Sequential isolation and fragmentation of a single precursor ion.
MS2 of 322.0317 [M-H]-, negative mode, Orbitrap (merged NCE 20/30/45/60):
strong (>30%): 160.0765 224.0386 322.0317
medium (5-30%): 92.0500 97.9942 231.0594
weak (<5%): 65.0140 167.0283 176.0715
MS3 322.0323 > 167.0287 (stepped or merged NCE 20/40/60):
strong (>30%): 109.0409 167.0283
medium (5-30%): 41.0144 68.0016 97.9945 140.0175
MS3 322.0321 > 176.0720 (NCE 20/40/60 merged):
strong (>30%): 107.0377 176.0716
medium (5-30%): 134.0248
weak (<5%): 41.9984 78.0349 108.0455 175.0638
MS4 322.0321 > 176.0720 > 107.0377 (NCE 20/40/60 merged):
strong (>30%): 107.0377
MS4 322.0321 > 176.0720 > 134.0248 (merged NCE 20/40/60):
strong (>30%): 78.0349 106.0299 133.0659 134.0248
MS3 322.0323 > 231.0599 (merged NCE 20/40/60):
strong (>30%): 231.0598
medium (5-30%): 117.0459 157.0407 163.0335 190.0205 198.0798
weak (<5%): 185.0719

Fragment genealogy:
C13H12N3O3S2- -(C6H5NO2S)-> C7H7N2OS-
Formula: C13H13N3O3S2
Smiles: O=C(Nc1ccc(S(=O)(=O)Nc2nccs2)cc1)C1CC1
Name: N-[4-(1,3-thiazol-2-ylsulfamoyl)phenyl]cyclopropanecarboxamide
